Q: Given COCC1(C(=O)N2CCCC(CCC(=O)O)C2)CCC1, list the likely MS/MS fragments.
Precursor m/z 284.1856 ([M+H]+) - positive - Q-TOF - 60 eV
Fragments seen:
96.0810   100 = C6H10N+,
81.0703   38 = C6H9+,
95.0858   33 = C7H11+,
79.0547   32 = C6H7+,
95.0495   29 = C6H7O+,
77.0391   27 = C6H5+,
80.0502   20 = C5H6N+,
67.0546   16 = C5H7+,
93.0705   14 = C7H9+,
91.0543   10 = C7H7+,
140.1077   9 = C8H14NO+,
138.0926   7 = C8H12NO+,
136.1138   5 = C9H14N+,
123.0816   5 = C8H11O+,
82.0655   5 = C5H8N+
CCS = 162.9
